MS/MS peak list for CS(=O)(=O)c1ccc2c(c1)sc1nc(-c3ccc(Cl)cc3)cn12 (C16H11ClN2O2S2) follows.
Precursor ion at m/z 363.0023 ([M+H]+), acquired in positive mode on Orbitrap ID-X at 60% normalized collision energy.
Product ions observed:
mz,intensity,formula
222.037,6,
249.048,8,C15H9N2S+
283.009,4,C15H8ClN2S+
284.017,100,C15H9ClN2S+
316.007,21,
